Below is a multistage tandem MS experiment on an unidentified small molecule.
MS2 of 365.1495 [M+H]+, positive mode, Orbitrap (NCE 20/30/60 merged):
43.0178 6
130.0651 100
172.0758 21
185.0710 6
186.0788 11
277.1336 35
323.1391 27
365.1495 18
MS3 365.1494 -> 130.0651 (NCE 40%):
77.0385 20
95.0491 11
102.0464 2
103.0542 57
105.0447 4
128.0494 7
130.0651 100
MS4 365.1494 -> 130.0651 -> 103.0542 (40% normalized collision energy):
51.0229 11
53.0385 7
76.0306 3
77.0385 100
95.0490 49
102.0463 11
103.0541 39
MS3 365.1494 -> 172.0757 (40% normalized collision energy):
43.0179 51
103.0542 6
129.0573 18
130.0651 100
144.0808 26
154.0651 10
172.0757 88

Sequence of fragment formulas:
C21H21N2O4+ -(C12H13NO4)-> C9H8N+ -(CHN)-> C8H7+
C21H21N2O4+ -(C10H11NO3)-> C11H10NO+
1. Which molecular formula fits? C21H20N2O4
2. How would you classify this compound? Carboxylic acids and derivatives / Amino acids, peptides, and analogues
3. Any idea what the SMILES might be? CC(=O)c1cn(CC(=O)NC(Cc2ccccc2)C(=O)O)c2ccccc12
4. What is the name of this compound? EiM08-11072
